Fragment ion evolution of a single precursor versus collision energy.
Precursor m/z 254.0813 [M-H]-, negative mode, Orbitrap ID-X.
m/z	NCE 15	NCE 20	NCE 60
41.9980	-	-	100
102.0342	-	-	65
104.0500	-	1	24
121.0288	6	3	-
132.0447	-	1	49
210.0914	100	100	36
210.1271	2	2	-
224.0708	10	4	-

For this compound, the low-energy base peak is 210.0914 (C14H12NO-) and the high-energy base peak is 41.9980 (CNO-).
{"formula": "C15H13NO3", "class": "Benzenoids > Benzene and substituted derivatives > Benzoic acids and derivatives", "smiles": "O=C(NC(C(=O)O)c1ccccc1)c1ccccc1", "name": "(R)-2-Benzamido-2-phenylacetic acid"}
